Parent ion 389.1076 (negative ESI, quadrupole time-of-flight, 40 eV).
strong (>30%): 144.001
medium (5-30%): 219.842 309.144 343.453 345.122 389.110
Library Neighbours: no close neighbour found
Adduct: [M-H]-
Candidate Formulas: C20H20ClFN2O3 (+0.6 ppm), C11H21F2N4O7P (+8.4 ppm), C16H18N6O4S (+9.9 ppm); 161 CHNOPSFCl formulas within 10 ppm
Formula: C20H20ClFN2O3
Fragments: 345.122 C19H19ClFN2O-; 309.144 C19H18FN2O-
Neutral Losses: CO2 (carbon dioxide) to 345.122
Smiles: O=C(O)c1ccc(CN2CCC(C(=O)Nc3ccc(F)c(Cl)c3)CC2)cc1
